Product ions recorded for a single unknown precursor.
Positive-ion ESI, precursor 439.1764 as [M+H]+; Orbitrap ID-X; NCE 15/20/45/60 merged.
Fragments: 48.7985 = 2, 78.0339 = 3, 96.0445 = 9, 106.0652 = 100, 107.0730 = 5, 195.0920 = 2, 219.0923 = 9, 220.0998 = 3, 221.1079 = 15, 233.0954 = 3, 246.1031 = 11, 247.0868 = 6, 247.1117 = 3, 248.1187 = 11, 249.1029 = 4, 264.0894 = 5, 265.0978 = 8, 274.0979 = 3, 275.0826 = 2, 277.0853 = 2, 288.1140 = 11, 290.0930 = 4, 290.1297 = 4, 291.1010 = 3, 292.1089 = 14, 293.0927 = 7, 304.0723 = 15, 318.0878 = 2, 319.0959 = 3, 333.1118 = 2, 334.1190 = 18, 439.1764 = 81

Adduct [M+H]+ -> M = 439.1764 - 1.0073 = 438.1691 Da
Candidate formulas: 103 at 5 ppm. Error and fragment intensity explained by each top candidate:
C26H22N4O3 -0.2 ppm, 99%
C17H24FN8O3P -0.4 ppm, 97%
C16H20F2N10O3 +0.8 ppm, 94%
C19H22N10OS -1.7 ppm, 99%
C21H23ClN8O +1.8 ppm, 99%
Fragment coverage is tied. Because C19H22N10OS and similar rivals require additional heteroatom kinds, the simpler C26H22N4O3 is chosen (-0.2 ppm; RDBE 18).
Top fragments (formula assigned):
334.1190 C19H16N3O3+, loss of C7H7N
292.1089 C17H14N3O2+, loss of C9H9NO
288.1140 C18H14N3O+, loss of C8H9NO2
221.1079 C15H13N2+, loss of C11H10N2O3
219.0923 C15H11N2+, loss of C11H12N2O3
106.0652 C7H8N+, loss of C19H15N3O3
96.0445 C5H6NO+, loss of C21H17N3O2
Bond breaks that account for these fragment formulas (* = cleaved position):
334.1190 *n1cc(-c2ccc(C(=O)O)cc2)c2ncc(-c3c(C)noc3C)cc21
288.1140 *c1ccc(-c2cn(*)c3cc(-c4c(C)noc4C)cnc23)cc1
106.0652 *C(C)c1ccccn1
96.0445 *c1c(C)noc1C
Assign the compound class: Organoheterocyclic compounds > Pyrroles > Substituted pyrroles
Assigned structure Cc1noc(C)c1-c1cnc2c(-c3ccc(C(=O)O)cc3)cn(C(C)c3ccccn3)c2c1; molecular formula C26H22N4O3.
